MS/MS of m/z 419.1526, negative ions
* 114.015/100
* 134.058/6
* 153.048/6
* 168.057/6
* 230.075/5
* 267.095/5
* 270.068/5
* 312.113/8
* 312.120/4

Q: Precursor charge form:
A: [M+HCOO]-
Q: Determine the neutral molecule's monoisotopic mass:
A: 374.1554
Q: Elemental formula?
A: C19H20F2N4O2
Q: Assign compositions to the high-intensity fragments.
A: 114.015 C5H2F2N-
Q: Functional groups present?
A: urea, pyridine, piperidine, aryl fluoride
Q: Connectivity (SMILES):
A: CC(NC(=O)N1CC2CC(C1)c1cccc(=O)n1C2)c1c(F)cncc1F
Q: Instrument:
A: Bruker timsTOF Pro 2
Q: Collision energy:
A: 40 eV
Q: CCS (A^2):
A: 189.6
